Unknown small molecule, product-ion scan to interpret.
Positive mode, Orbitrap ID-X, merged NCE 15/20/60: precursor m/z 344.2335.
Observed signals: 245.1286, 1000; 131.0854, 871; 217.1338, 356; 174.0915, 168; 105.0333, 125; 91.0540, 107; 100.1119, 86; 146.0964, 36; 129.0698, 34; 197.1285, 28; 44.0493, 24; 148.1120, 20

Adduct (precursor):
[M+H]+
What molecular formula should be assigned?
C20H29N3O2
Structural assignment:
c1ccc(C2CCCN2C(=O)NC(C)C(=O)N2CCCCC2C)cc1
